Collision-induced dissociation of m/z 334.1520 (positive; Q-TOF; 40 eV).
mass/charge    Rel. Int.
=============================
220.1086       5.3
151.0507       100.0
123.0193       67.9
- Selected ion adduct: [M+H]+
- Neutral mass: 333.1437
- What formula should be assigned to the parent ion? C15H20N5O4+
- Which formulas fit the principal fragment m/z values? 220.1086 C11H14N3O2+; 151.0507 C7H7N2O2+; 123.0193 C5H3N2O2+
- Can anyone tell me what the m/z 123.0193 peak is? C5H3N2O2+
- Interpret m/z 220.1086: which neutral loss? C4H6N2O2
- Assigned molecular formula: C15H19N5O4
- Unsaturation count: 9
- Which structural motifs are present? amide; pyrazole
- Deduced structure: Cn1cc(OC2COCC2NC(=O)c2cnn3c2OCCC3)cn1
